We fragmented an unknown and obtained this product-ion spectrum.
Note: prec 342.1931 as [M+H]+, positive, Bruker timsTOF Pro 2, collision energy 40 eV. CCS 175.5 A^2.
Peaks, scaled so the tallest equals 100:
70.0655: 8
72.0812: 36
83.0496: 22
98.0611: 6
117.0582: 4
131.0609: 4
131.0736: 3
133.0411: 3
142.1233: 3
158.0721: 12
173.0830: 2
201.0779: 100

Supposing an [M+H]+ ion, M works out to 342.1931 - 1.0073 = 341.1858 Da.
10 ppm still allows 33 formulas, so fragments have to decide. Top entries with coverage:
C9H25FN9O2P +1.6 ppm, 97%
C18H23N5O2 +1.9 ppm, 100%
C16H28N3O3P -2.9 ppm, 94%
C16H22F3N5 +9.1 ppm, 98%
In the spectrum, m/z 133.0411 is attributed to C7H5N2O+ from C18H23N5O2, which C16H22F3N5 cannot reproduce.
C18H23N5O2 is favoured by the fragmentation data (+1.9 ppm; RDBE 10).
Product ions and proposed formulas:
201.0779 C10H9N4O+, loss of C8H15NO
158.0721 C9H8N3+, loss of C9H16N2O2
142.1233 C8H16NO+, loss of C10H8N4O
133.0411 C7H5N2O+, loss of C11H19N3O
117.0582 C8H7N+, loss of C10H17N4O2
98.0611 C5H8NO+, loss of C13H16N4O
83.0496 C5H7O+, loss of C13H17N5O
72.0812 C4H10N+, loss of C14H14N4O2
70.0655 C4H8N+, loss of C14H16N4O2
Which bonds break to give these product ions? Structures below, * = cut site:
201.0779 *C(=O)NCc1ccnc(-n2cccn2)c1
158.0721 *Cc1ccnc(-n2cccn2)c1
142.1233 *N(CC1CCOC1)C1CC1
133.0411 *C(=O)NCc1ccnc(*)c1
Identified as O=C(NCc1ccnc(-n2cccn2)c1)N(CC1CCOC1)C1CC1 (molecular formula C18H23N5O2).
Configuration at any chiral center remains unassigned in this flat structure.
